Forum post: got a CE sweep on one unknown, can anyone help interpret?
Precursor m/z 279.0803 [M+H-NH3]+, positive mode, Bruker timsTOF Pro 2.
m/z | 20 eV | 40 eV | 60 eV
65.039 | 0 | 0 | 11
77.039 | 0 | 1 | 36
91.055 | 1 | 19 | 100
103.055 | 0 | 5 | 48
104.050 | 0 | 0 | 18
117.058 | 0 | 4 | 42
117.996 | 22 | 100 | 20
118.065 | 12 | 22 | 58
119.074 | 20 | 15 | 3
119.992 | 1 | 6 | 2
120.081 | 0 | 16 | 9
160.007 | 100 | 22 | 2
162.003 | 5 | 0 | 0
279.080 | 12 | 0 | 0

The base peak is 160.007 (C5H6NO3S+) when the collision energy is low and 91.055 (C7H7+) when it is high.
Question: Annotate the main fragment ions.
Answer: 160.007 C5H6NO3S+, 120.081 C8H10N+, 119.074 C8H9N+, 118.065 C8H8N+, 117.996 C3H4NO2S+, 117.058 C8H7N+, 104.050 C7H6N+, 103.055 C8H7+
Question: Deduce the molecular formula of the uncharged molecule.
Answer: C13H17N3O3S
Question: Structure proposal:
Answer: Cc1noc(C)c1S(=O)(=O)NCC(N)c1ccccc1
